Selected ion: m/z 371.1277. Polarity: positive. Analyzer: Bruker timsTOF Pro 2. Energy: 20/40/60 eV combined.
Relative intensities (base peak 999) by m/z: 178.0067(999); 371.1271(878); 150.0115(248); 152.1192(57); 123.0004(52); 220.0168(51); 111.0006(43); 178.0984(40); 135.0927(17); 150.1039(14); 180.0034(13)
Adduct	[M+H]+
Neutral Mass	370.1197
Fragments	220.0168 C11H7ClNO2+; 178.0067 C9H5ClNO+; 152.1192 C8H14N3+; 150.0115 C8H5ClN+; 111.0006 C6H4Cl+
Formula	C19H19ClN4O2
Rdbe	12
Smiles	Cc1onc(-c2ccccc2Cl)c1C(=O)N1CCC(c2ncc[nH]2)CC1
